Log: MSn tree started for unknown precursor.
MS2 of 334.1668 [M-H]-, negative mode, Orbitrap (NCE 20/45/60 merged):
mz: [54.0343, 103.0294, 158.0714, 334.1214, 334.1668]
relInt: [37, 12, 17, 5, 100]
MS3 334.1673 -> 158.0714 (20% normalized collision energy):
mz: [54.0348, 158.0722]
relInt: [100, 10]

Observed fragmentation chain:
C19H20N5O- -(C10H12N2O)-> C9H8N3-
{"formula": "C19H21N5O", "smiles": "C(NC(=O)c1cccc(N(C)C)c1)c1cc(-c2cccnc2)nn1C"}
